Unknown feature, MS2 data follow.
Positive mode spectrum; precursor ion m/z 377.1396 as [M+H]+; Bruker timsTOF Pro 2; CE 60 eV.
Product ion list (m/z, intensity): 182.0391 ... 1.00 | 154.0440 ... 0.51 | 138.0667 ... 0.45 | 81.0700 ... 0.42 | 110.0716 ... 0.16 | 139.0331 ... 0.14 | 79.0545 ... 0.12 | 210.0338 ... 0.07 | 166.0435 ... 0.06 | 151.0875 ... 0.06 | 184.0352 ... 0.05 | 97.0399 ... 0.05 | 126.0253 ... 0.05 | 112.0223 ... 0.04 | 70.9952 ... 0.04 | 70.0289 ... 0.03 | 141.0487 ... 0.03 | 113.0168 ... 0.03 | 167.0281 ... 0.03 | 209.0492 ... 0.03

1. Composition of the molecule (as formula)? C16H20N6O3S
2. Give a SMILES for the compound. N1(c2nc(CC(=O)NC3CCC(c4ncno4)CC3)cs2)CCNC1=O
